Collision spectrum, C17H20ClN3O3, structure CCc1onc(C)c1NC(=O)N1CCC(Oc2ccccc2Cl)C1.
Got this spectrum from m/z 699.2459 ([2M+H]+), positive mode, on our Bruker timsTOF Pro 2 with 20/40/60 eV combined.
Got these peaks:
# Ion m/z;I(rel)
141.0098;0.10
181.0429;0.08
224.0487;0.11
350.1267;1.00
CCS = 245.4
